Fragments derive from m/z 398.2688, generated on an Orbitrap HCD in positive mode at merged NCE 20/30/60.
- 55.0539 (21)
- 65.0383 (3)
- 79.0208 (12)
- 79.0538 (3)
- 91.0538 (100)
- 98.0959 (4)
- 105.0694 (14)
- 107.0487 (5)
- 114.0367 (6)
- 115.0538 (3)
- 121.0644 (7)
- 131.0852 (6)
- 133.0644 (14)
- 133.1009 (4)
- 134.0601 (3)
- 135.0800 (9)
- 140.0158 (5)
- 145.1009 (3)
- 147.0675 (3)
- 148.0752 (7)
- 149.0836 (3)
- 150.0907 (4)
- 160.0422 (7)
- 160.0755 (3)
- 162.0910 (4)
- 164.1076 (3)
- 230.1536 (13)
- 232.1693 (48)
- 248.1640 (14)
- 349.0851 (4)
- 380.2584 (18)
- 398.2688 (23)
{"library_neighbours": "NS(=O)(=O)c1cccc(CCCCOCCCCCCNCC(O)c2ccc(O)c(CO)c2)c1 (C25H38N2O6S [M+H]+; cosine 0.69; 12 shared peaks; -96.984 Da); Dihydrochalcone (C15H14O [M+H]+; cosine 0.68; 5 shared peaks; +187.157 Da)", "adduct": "[M+H-H2O]+", "candidate_formulas": "C25H37NO4 (-0.4 ppm), C17H39ClFN5O3 (-1.1 ppm), C18H37N7O2S (-2.1 ppm), C19H38N5O3P (+2.1 ppm); 18 CHNOPSFCl formulas within 5 ppm", "formula": "C25H37NO4", "precursor_ion": "C25H36NO3+", "class": "Benzyl alcohols", "smiles": "OCc1cc(C(O)CNCCCCCCOCCCCc2ccccc2)ccc1O", "name": "salmeterol"}
